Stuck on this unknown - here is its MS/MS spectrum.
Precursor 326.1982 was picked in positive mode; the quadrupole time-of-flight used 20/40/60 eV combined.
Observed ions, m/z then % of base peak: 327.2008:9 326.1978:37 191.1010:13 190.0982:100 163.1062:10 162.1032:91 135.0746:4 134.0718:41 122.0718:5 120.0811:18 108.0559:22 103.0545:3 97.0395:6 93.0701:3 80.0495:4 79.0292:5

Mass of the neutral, [M+H]+ basis: 326.1982 - 1.0073 = 325.1909 Da
Neutral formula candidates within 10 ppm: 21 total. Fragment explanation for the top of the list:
C15H24FN5O2 -1.5 ppm, 89%
C18H23N5O +2.0 ppm, 89%
C16H28N3O2P -3.0 ppm, 89%
C15H27N5OS -8.3 ppm, 89%
Equal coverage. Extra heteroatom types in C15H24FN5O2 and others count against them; C18H23N5O stands (+2.0 ppm, RDBE 10).
Fragments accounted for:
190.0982 C10H12N3O+, loss of C8H12N2
162.1032 C9H12N3+, loss of C9H12N2O
134.0718 C7H8N3+, loss of C11H16N2O
122.0718 C6H8N3+, loss of C12H16N2O
120.0811 C8H10N+, loss of C10H14N4O
108.0559 C5H6N3+, loss of C13H18N2O
103.0545 C8H7+, loss of C10H17N5O
80.0495 C5H6N+, loss of C13H18N4O
79.0292 C4H3N2+, loss of C14H21N3O
Identified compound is 2-{3-[2-(1H-pyrrol-2-yl)pyrrolidine-1-carbonyl]piperidin-1-yl}pyrimidine; C18H23N5O; O=C(C1CCCN(c2ncccn2)C1)N1CCCC1c1ccc[nH]1
